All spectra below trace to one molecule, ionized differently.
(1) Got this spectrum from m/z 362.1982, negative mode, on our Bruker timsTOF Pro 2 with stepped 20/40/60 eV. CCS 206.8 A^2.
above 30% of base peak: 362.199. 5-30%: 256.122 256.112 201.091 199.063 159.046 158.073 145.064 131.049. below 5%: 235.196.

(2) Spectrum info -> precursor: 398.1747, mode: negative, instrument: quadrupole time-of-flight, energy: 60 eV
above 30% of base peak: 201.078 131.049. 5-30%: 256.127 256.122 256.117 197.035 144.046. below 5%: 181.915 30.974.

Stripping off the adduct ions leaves 363.2055 from 362.1982 as [M-H]-; 363.2053 from 398.1747 as [M+Cl]-.
Write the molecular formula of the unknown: C21H25N5O. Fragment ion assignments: from the [M-H]- precursor, 256.122 C13H14N5O-; 201.091 C11H11N3O-; 199.063 C10H7N4O-; 159.046 C8H5N3O-. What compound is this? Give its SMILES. N(C(=O)c1cnc2n[nH]c(C)c2c1)C1CCN(C(C)c2ccccc2)CC1. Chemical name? 3-methyl-N-[1-(1-phenylethyl)piperidin-4-yl]-2H-pyrazolo[3,4-b]pyridine-5-carboxamide.
